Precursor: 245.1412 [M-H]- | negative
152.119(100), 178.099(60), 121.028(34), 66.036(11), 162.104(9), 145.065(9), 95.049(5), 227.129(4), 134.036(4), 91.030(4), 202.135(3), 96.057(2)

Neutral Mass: 246.1481
Formula: C13H18N4O
Precursor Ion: C13H17N4O-
Smiles: CC(C)CCc1cc(NC(=O)c2ccc[nH]2)[nH]n1
Instrument: Bruker timsTOF Pro 2
Collision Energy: 40 eV
Ccs: 164.3
